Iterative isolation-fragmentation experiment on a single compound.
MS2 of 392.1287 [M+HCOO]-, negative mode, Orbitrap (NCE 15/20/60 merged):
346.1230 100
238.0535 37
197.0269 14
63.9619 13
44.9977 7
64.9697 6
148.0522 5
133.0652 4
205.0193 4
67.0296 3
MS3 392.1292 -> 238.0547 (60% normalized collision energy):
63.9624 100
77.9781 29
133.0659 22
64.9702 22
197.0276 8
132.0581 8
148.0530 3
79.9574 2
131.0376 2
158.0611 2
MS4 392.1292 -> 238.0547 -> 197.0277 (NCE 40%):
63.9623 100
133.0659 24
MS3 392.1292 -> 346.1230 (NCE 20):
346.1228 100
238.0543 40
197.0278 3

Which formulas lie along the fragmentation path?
C18H22N3O5S- -(C7H10N2O2)-> C11H12NO3S- -(C2H3N)-> C9H9O3S-
C18H22N3O5S- -(CH2O2)-> C17H20N3O3S-
1. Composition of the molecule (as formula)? C17H21N3O3S
2. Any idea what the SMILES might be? CC1Cc2cc(S(=O)(=O)NC3CC(Cn4cccn4)C3)ccc2O1
